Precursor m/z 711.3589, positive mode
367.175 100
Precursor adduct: [2M+Na]+
Which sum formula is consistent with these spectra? C18H24N4O3
What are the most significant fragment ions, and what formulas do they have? 367.175 C18H24N4NaO3+
Instrument: Bruker timsTOF Pro 2
Collision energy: 20 eV
CCS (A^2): 259.2
